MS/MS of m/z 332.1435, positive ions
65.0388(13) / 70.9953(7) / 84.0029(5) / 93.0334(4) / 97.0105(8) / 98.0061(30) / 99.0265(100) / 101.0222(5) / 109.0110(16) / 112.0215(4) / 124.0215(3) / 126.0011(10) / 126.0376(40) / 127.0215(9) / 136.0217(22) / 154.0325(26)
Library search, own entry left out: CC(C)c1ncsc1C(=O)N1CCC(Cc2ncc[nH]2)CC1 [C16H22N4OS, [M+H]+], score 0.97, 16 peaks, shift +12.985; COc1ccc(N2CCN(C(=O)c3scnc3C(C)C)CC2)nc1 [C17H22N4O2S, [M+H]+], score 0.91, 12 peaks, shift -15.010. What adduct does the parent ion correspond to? [M+H]+. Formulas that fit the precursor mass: C17H21N3O2S (+2.3 ppm), C19H19F2NO2 (-6.5 ppm), C10H24ClFN5O2P (+6.7 ppm), C17H18FN3O3 (+9.1 ppm), C16H20F3NO3 (-10.0 ppm); 55 CHNOPSFCl formulas within 10 ppm. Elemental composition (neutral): C17H21N3O2S. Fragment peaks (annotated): 154.0325 C7H8NOS+; 136.0217 C7H6NS+; 126.0376 C6H8NS+. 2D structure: c1cccc(N2CCN(C(=O)c3scnc3C(C)C)CC2)c1O. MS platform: Bruker timsTOF Pro 2. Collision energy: 60 eV. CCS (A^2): 182.5.
